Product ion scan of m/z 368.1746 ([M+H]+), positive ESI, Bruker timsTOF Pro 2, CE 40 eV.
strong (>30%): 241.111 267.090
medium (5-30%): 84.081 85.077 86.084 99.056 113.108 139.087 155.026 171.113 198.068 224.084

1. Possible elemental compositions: C16H31ClNO4P (-1.6 ppm), C18H26ClN3O3 (+2.9 ppm), C23H26ClNO (-8.1 ppm); 58 CHNOPSFCl formulas within 10 ppm
2. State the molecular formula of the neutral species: C18H26ClN3O3
3. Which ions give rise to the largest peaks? 267.090 C13H16ClN2O2+; 241.111 C12H18ClN2O+; 198.068 C10H13ClNO+; 155.026 C8H8ClO+; 113.108 C6H13N2+; 86.084 C4H10N2+; 85.077 C4H9N2+; 84.081 C5H10N+
4. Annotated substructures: tertiary amine, urea, benzene ring, piperazine, aryl chloride
5. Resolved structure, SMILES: c1cccc(Cl)c1OCCN1CCN(C(=O)NCC2(C)COC2)CC1
